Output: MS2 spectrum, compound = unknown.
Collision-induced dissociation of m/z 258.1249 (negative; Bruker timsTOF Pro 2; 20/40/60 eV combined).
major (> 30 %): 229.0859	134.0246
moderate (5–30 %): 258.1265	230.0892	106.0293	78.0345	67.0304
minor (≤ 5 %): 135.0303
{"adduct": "[M-H]-", "neutral_mass": "259.1321", "precursor_ion": "C14H16N3O2-", "fragments": "229.0859 C12H11N3O2-, 134.0246 C7H4NO2-, 106.0293 C6H4NO-, 78.0345 C5H4N-, 67.0304 C3H3N2-", "formula": "C14H17N3O2", "rdbe": "8", "groups": "amide; benzene ring; pyrazole", "smiles": "CCOc1ccc(NC(=O)CCn2cccn2)cc1", "name": "N-(4-ethoxyphenyl)-3-(1H-pyrazol-1-yl)propanamide"}
